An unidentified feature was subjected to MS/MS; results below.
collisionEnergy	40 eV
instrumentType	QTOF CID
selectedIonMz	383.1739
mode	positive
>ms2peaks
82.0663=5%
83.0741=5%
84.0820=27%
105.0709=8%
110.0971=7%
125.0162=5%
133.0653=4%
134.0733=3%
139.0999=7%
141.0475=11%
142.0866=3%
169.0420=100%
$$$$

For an [M+H]+ ion, the uncharged species has mass 383.1739 - 1.0073 = 382.1666 Da.
Formula: C19H27ClN2O4, +1.8 ppm, RDBE 7 (one of 89 candidates at 10 ppm).
Breaking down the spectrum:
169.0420 C9H10ClO+, loss of C10H18N2O3
141.0475 C8H10Cl+, loss of C11H18N2O4
139.0999 C8H13NO+, loss of C11H15ClNO3
125.0162 C7H6Cl+, loss of C12H22N2O4; chlorobenzyl
110.0971 C7H12N+, loss of C12H16ClNO4
105.0709 C8H9+, loss of C11H19ClN2O4
84.0820 C5H10N+, loss of C14H18ClNO4; tetrahydropyridinium (piperidine type)
Annotation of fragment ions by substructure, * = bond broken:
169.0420 *C(C)Oc1cc(C)ccc1Cl
139.0999 *C1CCN(C(=O)C(*)C)CC1
125.0162 *c1cc(C)ccc1Cl
84.0820 *C1CCN(*)CC1
Spectrum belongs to 2-({1-[2-(2-chloro-5-methylphenoxy)propanoyl]piperidin-4-yl}(ethyl)amino)acetic acid (C19H27ClN2O4); structure given as CCN(CC(=O)O)C1CCN(C(=O)C(C)Oc2cc(C)ccc2Cl)CC1.
